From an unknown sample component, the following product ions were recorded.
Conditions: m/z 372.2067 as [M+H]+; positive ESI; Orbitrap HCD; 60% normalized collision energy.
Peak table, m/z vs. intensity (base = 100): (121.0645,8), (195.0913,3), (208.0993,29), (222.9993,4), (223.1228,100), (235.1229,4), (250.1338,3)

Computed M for [M+H]+: 372.2067 - 1.0073 = 371.1994
A 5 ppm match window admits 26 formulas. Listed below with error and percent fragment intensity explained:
C14H23F2N9O +0.2 ppm, 97%
C24H25N3O -0.9 ppm, 97%
C11H24F3N9O2 -2.9 ppm, 73%
C17H22FN9 +3.2 ppm, 92%
C21H26FN3O2 -4.0 ppm, 97%
Result: C24H25N3O (-0.9 ppm, RDBE 14). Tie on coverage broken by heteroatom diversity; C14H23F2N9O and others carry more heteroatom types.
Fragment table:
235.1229 C16H15N2+, loss of C8H11NO
223.1228 C15H15N2+, loss of C9H11NO
208.0993 C14H12N2+, loss of C10H14NO
121.0645 C8H9O+, loss of C16H17N3; methoxybenzyl
Possible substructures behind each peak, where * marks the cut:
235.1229 *Cc1c(-c2ccc(CC)cc2)nc2ccccn12
223.1228 *c1c(-c2ccc(CC)cc2)nc2ccccn12
121.0645 *Cc1ccc(OC)cc1
Annotated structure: {[2-(4-ETHYLPHENYL)IMIDAZO[1,2-A]PYRIDIN-3-YL]METHYL}[(4-METHOXYPHENYL)METHYL]AMINE (C24H25N3O), CCc1ccc(-c2nc3ccccn3c2CNCc2ccc(OC)cc2)cc1
